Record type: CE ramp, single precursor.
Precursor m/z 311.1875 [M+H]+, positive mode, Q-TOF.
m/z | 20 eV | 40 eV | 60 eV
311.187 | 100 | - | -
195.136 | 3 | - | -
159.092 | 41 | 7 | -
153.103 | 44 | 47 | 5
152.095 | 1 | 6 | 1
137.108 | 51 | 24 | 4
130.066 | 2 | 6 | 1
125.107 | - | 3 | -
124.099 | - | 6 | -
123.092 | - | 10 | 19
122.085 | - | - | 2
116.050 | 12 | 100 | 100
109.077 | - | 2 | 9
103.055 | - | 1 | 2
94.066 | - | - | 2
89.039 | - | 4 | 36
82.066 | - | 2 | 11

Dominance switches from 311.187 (C18H23N4O+) to 116.050 (C8H6N+) across the collision energy range.
Question: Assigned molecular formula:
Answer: C18H22N4O
Question: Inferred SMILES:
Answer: Cc1nn(C)c(C)c1C1COCCN1Cc1cccc(C#N)c1
